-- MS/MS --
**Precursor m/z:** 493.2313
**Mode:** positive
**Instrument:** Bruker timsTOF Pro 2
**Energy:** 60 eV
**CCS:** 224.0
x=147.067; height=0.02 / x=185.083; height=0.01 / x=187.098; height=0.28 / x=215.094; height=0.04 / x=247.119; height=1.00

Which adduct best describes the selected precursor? [2M+H]+
Empirical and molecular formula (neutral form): C12H14N4O2
Fragmentation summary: 247.119 C12H15N4O2+; 215.094 C11H11N4O+; 187.098 C10H11N4+
Best-matching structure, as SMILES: C(=O)(OC)C1CCn2c(nnc2-c2ccc[nH]2)C1
